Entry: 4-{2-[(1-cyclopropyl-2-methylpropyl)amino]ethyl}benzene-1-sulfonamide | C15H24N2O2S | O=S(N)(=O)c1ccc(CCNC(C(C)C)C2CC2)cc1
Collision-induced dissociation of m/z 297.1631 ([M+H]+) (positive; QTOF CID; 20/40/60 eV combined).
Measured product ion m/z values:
abundant, > 30 %	97.1020, 103.0549, 120.0813, 184.0433, 201.0698, 297.1637
less abundant, 5–30 %	69.0703, 77.0389, 79.9802, 91.0548, 105.0695, 107.0500, 121.0658, 167.0168, 203.0660, 213.0696
